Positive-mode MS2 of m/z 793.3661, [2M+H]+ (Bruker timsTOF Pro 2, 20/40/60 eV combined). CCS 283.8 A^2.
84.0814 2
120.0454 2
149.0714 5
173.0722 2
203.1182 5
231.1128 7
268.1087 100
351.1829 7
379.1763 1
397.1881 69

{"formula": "C21H24N4O4", "fragments": "351.1829 C20H23N4O2+, 268.1087 C15H14N3O2+, 231.1128 C13H15N2O2+, 203.1182 C12H15N2O+, 149.0714 C8H9N2O+", "rdbe": "12", "smiles": "Cn1nc(C(=O)Nc2cccc(C(=O)N3CCCCC3C(=O)O)c2)cc1C1CC1"}
